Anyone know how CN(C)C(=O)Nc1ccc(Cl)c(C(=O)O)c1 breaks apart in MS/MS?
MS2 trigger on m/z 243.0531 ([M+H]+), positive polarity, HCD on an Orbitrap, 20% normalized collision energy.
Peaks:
big peaks (> 30 %)	72.0443, 179.9848, 225.0426
mid-size peaks (5–30 %)	46.0651, 154.0054, 243.0531
